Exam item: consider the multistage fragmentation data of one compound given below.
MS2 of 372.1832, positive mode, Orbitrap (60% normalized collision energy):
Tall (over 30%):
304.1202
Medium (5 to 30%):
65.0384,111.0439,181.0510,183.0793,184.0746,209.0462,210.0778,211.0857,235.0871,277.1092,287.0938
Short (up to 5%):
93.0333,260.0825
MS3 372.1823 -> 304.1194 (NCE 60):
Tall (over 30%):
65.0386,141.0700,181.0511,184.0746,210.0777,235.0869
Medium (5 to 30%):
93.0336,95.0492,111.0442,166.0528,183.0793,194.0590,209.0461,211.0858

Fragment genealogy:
C22H22N5O+ -(C5H8)-> C17H14N5O+
Question: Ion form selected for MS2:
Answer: [M+H]+
Question: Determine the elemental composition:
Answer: C22H21N5O
Question: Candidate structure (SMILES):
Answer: Nc1ncnc2c1c(-c1ccc(Oc3ccccc3)cc1)nn2C1CCCC1
